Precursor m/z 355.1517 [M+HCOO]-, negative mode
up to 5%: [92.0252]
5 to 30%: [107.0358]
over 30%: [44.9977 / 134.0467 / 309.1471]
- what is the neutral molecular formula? C16H18N6O
- Which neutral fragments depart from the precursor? CH2O2 (formic acid from the adduct) to 309.1471
- Which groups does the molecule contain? amide; benzene ring; imidazole; pyrimidine
- SMILES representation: N(C(=O)CCn1cnc2c(N)ncnc21)C(C)c1ccccc1
- Instrument: Orbitrap ID-X
- Energy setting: NCE 15/20/60 merged
